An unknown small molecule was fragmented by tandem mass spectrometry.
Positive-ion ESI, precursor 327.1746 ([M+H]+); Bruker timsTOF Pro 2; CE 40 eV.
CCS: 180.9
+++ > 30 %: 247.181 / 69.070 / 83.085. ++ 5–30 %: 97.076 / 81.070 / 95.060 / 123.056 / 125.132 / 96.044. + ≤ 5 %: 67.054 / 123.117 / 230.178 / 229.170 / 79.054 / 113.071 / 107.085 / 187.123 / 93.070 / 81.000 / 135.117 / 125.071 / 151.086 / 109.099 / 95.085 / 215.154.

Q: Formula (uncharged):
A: C16H26N2O3S
Q: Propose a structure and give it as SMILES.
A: CC(C)C1CCC(c2nc(C3(S(C)(=O)=O)CCC3)no2)CC1
